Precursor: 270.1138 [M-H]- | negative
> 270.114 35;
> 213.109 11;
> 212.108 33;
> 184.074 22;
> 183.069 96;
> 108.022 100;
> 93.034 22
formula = C16H17NO3
fragments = 212.108 C14H14NO-, 108.022 C6H4O2-, 93.034 C6H5O-
groups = amide, benzene ring
smiles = CCOc1ccc(OCC(=O)Nc2ccccc2)cc1
instrument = Bruker timsTOF Pro 2
collision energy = 20 eV
ccs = 171.2
